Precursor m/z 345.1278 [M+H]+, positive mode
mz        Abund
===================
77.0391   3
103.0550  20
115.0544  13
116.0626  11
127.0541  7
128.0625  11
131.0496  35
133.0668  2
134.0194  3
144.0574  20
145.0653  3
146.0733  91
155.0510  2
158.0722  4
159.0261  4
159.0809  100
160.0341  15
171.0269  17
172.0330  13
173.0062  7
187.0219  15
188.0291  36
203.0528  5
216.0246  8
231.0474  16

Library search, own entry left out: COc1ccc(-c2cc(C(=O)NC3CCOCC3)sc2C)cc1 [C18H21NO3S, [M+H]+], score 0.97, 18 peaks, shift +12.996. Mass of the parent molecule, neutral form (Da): 344.1195. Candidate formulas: C14H23ClF2O5 (+0.9 ppm), C11H20N8OS2 (+1.1 ppm), C18H20N2O3S (+3.1 ppm), C10H16N8O6 (+3.6 ppm), C15H22ClFN4S (-9.4 ppm); 79 CHNOPSFCl formulas within 10 ppm. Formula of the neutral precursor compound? C18H20N2O3S. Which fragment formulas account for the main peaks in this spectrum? 231.0474 C13H11O2S+; 188.0291 C11H8OS+; 187.0219 C11H7OS+; 171.0269 C11H7S+; 160.0341 C10H8S+. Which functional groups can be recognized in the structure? amide, methoxy, benzene ring, thiophene. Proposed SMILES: CNC(=O)C1CN(C(=O)c2cc(-c3ccc(OC)cc3)c(C)s2)C1. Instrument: Bruker timsTOF Pro 2. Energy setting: 60 eV. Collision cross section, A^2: 264.7.
